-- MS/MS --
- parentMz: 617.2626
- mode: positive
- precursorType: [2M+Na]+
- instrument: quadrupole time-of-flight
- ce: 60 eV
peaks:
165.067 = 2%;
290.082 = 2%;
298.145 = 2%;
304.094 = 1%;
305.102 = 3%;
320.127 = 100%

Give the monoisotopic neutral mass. 297.1365. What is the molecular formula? C18H19NO3. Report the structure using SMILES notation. c1cccc2c1CCN(C(=O)c1cc(OC)ccc1OC)C2.
